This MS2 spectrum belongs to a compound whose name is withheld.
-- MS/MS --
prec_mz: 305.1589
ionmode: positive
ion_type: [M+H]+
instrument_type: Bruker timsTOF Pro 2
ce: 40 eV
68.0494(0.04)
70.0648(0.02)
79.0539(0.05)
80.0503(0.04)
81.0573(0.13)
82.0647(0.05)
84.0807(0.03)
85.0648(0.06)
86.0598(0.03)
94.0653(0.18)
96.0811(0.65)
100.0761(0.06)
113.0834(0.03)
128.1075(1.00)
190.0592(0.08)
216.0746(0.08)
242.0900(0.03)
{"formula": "C13H19F3N4O", "smiles": "COC1CC(CN(C)c2nccc(C(F)(F)F)n2)N(C)C1"}
